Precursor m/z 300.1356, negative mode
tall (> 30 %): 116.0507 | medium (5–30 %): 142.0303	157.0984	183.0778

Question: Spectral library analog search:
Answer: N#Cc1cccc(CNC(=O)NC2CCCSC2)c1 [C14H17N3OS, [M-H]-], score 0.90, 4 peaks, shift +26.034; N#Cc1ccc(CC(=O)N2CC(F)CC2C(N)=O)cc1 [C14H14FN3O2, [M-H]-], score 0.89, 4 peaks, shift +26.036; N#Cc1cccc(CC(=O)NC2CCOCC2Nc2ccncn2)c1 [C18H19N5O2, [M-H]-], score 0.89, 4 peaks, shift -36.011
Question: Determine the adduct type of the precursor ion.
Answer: [M-H]-
Question: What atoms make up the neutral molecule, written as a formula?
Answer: C16H19N3O3
Question: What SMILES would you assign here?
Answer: COCC1(C(N)=O)CCCN1C(=O)Cc1ccc(C#N)cc1
Question: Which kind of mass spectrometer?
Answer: Bruker timsTOF Pro 2
Question: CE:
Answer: 20 eV
Question: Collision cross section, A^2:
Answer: 172.6
